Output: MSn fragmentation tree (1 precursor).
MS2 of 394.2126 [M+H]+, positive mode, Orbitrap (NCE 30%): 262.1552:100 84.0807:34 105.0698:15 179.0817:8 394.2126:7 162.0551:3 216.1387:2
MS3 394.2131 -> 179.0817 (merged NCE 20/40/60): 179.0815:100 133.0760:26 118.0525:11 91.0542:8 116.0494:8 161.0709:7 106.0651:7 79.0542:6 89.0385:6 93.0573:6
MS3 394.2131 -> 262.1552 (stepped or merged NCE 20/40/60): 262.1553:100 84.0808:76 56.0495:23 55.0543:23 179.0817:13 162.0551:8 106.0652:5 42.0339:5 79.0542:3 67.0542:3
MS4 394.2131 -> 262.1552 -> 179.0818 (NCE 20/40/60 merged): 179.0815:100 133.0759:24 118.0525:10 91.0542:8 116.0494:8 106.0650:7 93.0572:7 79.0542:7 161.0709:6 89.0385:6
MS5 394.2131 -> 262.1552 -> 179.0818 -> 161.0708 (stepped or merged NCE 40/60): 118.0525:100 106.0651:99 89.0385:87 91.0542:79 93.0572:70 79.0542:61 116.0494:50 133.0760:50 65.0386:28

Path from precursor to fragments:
C23H28N3O3+ -(C14H17NO)-> C9H11N2O2+
C23H28N3O3+ -(C9H8O)-> C14H20N3O2+ -(C5H9N)-> C9H11N2O2+ -(H2O)-> C9H9N2O+
Question: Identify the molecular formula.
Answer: C23H27N3O3
Question: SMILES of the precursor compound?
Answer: C(=O)(NC1CCN(C(=O)CCc2ccccc2)CC1)c1cc(C2CC2)[nH]c(=O)c1
